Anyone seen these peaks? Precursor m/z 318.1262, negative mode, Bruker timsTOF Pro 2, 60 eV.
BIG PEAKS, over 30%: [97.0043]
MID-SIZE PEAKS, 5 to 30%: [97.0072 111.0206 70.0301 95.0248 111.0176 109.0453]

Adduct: [M-H]-
Formula: C16H18FN3O3
Name: 2-(2,4-dioxoimidazolidin-1-yl)-N-[1-(4-fluorophenyl)cyclopentyl]acetamide
Smiles: C1CCCC1(NC(=O)CN1CC(=O)NC1=O)c1ccc(F)cc1
